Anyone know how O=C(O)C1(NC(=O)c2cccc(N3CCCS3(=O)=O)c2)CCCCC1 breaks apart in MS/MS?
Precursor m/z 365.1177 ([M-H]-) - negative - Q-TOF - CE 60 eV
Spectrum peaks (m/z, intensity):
strong (>30%): 104.0499 [C7H6N-] 90.9851 [C2H3O2S-] 63.9617 [O2S-]
medium (5-30%): 229.1352 [C14H17N2O-] 227.1196 [C14H15N2O-] 160.0763 [C10H10NO-] 131.0737 [C9H9N-] 96.0454 [C5H6NO-] 90.0339 [C6H4N-]
weak (<5%): 157.0779 [C10H9N2-] 91.0427 [C6H5N-] 64.9692 [HO2S-]
Ion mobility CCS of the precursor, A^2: 188.2
